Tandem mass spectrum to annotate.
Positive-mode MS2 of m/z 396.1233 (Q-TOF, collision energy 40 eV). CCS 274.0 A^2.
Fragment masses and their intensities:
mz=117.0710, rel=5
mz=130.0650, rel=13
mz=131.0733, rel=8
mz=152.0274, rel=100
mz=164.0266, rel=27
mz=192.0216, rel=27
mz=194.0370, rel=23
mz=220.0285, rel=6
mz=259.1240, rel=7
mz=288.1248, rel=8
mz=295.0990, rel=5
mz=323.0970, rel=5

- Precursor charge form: [M+H]+
- What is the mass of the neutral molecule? 395.1149
- Elemental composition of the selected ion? C20H19ClN5O2+
- Peak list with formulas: 220.0285 C10H7ClN3O+, 131.0733 C9H9N+, 130.0650 C9H8N+, 117.0710 C9H9+
- Mass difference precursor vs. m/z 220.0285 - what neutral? C10H12N2O
- What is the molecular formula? C20H18ClN5O2
- Which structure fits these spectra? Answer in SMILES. Cc1c(C(=O)N2Cc3ccccc3CC2C(N)=O)nnn1-c1ccccc1Cl
